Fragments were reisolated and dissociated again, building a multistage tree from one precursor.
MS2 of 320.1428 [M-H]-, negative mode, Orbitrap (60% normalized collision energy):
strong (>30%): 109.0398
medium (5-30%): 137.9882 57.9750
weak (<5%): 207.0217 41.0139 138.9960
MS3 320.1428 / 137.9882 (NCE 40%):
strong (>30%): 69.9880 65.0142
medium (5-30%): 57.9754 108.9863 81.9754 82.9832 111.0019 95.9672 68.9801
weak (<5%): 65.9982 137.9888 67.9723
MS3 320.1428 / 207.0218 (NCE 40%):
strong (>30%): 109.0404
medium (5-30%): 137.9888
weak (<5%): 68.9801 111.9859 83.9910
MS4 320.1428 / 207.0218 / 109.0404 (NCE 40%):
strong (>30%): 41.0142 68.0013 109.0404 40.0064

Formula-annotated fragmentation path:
C16H22N3O2S-, minus C11H20NO gives C5H2N2OS-
C16H22N3O2S-, minus C7H15N gives C9H7N2O2S-
- Which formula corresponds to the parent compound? C16H23N3O2S
- Elucidated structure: CCC1CCCCN1C(=O)Cc1csc(NC(=O)C2CC2)n1
